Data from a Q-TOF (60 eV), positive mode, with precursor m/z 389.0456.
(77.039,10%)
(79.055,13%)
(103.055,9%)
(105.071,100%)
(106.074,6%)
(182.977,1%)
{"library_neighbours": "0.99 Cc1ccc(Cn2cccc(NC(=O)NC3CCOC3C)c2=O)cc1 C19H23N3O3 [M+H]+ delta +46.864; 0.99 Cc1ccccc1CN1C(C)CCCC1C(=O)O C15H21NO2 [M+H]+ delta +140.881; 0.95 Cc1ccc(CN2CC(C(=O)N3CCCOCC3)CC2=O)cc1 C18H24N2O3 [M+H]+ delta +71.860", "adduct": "[M+H]+", "neutral_mass": "388.0381", "formula": "C19H14Cl2N2O3", "fragments": "105.071 C8H9+, 103.055 C8H7+, 79.055 C6H7+, 77.039 C6H5+", "diagnostic_ions": "77.039 = phenyl", "smiles": "Cc1cccc(COC(=O)c2ccccc2-n2ncc(Cl)c(Cl)c2=O)c1"}
